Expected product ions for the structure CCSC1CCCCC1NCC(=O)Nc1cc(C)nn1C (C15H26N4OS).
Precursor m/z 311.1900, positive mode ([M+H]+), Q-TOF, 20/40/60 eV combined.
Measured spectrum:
Mass	75.0267	77.0387	79.0545	81.0701	95.0608	97.0636	110.0967	112.0872	124.0868	143.0894	169.1090	172.1158	249.1709	311.1904
Relative	10.9	4.0	18.9	71.3	5.5	6.7	19.1	100.0	4.0	40.4	5.6	39.1	10.4	86.6
CCS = 179.0
